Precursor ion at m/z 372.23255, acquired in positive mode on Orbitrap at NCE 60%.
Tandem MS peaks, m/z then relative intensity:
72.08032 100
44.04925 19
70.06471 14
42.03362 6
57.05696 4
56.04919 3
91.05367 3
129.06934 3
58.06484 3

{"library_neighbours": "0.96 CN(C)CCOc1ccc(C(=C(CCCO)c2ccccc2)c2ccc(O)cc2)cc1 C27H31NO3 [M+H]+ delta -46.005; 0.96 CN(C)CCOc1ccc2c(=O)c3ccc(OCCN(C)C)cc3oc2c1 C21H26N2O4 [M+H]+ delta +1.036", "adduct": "[M+H]+", "neutral_mass": "371.2249", "formula": "C26H29NO", "fragments": "129.06934 C10H9+, 91.05367 C7H7+, 72.08032 C4H10N+, 70.06471 C4H8N+, 57.05696 C3H7N+, 56.04919 C3H6N+, 44.04925 C2H6N+, 42.03362 C2H4N+", "class": "Phenylpropanoids and polyketides > Stilbenes", "np_class": "Shikimates and Phenylpropanoids / Flavonoids / Chalcones", "groups": "tertiary amine; benzene ring", "smiles": "CCC(=C(c1ccccc1)c1ccc(OCCN(C)C)cc1)c1ccccc1", "name": "tamoxifen", "reported_from": "Streptomyces nigra, Aspergillus sclerotiorum"}
